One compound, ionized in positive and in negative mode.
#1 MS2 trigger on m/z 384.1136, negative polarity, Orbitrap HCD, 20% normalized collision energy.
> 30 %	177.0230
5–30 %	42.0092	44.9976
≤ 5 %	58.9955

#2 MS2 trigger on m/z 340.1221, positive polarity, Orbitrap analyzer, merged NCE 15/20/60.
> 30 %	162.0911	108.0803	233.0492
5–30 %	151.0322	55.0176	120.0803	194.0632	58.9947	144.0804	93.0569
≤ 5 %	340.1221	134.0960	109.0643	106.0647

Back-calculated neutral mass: 339.1154 from 384.1136 as [M+HCOO]-; 339.1148 from 340.1221 as [M+H]+.
Give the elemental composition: C17H17N5OS. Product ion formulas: from the [M+H]+ precursor, 233.0492 C10H9N4OS+; 162.0911 C10H12NO+; 120.0803 C8H10N+; 108.0803 C7H10N+; 55.0176 C3H3O+. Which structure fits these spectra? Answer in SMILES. C(CC(=O)Nc1cccc(C)c1)Sc1nnnn1-c1ccccc1.
